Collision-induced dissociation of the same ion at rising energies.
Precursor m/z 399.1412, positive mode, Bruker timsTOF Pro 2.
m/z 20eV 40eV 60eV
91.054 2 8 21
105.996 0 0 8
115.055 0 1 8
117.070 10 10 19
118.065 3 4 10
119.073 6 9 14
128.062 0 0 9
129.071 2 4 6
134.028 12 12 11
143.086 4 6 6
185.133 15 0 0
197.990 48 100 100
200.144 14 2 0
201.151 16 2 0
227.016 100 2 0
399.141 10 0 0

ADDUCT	[M+H]+
FRAGMENTS	200.144 C14H18N+, 197.990 C4H8NO4S2+, 185.133 C14H17+, 134.028 C4H8NO2S+, 119.073 C8H9N+, 118.065 C8H8N+, 117.070 C9H9+, 91.054 C7H7+
FORMULA	C18H26N2O4S2
SMILES	C1N(S(=O)(=O)N2CCS(=O)(=O)CC2)C(c2ccccc2)C12CCCCC2
